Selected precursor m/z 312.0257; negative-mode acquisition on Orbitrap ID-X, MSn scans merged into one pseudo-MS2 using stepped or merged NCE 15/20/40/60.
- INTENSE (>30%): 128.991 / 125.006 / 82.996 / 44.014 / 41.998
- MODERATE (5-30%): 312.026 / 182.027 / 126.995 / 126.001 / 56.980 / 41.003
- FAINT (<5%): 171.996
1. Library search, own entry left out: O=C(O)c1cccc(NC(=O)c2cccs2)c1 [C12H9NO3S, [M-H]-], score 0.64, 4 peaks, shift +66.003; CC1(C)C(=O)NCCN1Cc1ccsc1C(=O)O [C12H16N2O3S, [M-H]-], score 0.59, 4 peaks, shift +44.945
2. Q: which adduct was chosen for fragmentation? [M-H]-
3. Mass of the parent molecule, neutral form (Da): 313.0340
4. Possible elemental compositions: C15H5F6N (+1.1 ppm), C13H13FNO3PS (-2.6 ppm), C20H5F2NO (-3.0 ppm), C14H13ClFNO2S (-3.1 ppm), C12H12ClF4NS (+4.7 ppm); 35 CHNOPSFCl formulas within 5 ppm
5. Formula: C14H13ClFNO2S
6. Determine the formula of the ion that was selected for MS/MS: C14H12ClFNO2S-
7. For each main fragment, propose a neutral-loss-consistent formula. 182.027 C8H8NO2S-, 128.991 C6H3ClF-, 125.006 C6H5OS-, 82.996 C4H3S-, 44.014 CH2NO-, 41.998 CNO-, 41.003 C2HO-
8. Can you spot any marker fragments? 41.998 = cyanate
9. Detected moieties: amide, alcohol, benzene ring, thiophene, aryl fluoride, aryl chloride
10. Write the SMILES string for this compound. O=C(NCCC(O)c1cccs1)c1c(F)cccc1Cl
